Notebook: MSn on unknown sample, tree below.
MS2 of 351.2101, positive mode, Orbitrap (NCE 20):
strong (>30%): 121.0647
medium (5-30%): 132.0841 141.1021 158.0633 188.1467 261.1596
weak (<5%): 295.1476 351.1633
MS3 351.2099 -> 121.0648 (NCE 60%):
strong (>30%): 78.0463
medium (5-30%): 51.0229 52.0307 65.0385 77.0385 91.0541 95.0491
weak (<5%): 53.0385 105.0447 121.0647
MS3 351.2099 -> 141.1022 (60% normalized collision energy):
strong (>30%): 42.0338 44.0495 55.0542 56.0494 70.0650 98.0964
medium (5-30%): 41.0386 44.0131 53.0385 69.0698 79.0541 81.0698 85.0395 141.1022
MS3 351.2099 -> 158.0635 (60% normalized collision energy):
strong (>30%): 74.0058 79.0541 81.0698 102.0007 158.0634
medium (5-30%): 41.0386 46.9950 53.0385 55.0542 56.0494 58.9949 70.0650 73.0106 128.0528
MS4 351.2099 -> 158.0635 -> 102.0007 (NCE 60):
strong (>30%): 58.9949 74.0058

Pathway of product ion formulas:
C19H31N2O2S+ -(C11H22N2OS)-> C8H9O+
C19H31N2O2S+ -(C12H18OS)-> C7H13N2O+
C19H31N2O2S+ -(C12H19NO)-> C7H12NOS+ -(C4H8)-> C3H4NOS+
adduct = [M+H]+
formula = C19H30N2O2S
smiles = COc1ccc(CNC(=O)N2CCCCC2CSC(C)(C)C)cc1
